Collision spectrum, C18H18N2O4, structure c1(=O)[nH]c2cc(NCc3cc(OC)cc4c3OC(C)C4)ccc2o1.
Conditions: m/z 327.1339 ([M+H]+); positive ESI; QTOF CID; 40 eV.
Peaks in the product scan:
104.064 (14.7)(C8H8+) 105.070 (16.4)(C8H9+) 115.052 (14.5) 119.084 (38.9) 121.066 (20.1)(C8H9O+) 127.053 (14.7) 134.074 (54.5)(C9H10O+) 135.056 (30.1)(C7H7N2O+) 147.080 (14.4)(C10H11O+) 149.098 (91.1)(C10H13O+) 163.051 (49.3)(C8H7N2O2+) 177.094 (100.0)(C11H13O2+)
Collision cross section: 179.9
